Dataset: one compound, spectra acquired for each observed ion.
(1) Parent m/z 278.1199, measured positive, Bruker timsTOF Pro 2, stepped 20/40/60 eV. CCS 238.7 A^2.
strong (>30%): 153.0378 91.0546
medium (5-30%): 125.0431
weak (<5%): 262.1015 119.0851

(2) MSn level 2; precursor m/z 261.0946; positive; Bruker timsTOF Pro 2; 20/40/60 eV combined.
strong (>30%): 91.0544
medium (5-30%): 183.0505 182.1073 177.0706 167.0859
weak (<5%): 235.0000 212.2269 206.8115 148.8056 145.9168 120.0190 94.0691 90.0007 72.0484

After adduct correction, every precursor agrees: 260.0861 from 278.1199 as [M+NH4]+; 260.0873 from 261.0946 as [M+H]+.
formula: C15H16O2S
fragments: from the [M+H]+ precursor, 91.0544 C7H7+
smiles: Cc1ccc(S(=O)(=O)Cc2ccccc2)c(C)c1
name: 2,4-dimethyl-1-phenylmethanesulfonylbenzene
